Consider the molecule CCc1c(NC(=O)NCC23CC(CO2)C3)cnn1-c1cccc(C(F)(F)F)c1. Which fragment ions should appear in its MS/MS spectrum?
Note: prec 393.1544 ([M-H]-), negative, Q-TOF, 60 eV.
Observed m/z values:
140.051 96
145.027 62
158.026 234
160.037 45
167.060 302
185.032 32
185.056 53
198.041 999
199.053 25
200.068 48
207.076 42
210.054 215
Ion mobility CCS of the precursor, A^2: 198.2
